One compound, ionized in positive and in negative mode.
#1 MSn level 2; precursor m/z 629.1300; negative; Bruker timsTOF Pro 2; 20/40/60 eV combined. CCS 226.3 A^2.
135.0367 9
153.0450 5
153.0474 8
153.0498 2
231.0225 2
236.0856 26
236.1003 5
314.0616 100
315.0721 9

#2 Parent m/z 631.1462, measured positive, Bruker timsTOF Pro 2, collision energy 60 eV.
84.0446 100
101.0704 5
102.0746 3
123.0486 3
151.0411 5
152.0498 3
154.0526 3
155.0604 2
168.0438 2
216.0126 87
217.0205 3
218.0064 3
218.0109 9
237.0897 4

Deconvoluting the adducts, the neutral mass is 315.0686 from 629.1300 as [2M-H]-, 315.0695 from 631.1462 as [2M+H]+.
- Provide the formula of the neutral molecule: C12H14FN3O4S
- Annotated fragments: from the [2M+H]+ precursor, 216.0126 C8H7FNO3S+, 101.0704 C4H9N2O+, 84.0446 C4H6NO+
- SMILES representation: CS(=O)(=O)Nc1ccc(F)cc1C(=O)NC1CNC(=O)C1
- Which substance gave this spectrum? 5-fluoro-2-methanesulfonamido-N-(5-oxopyrrolidin-3-yl)benzamide
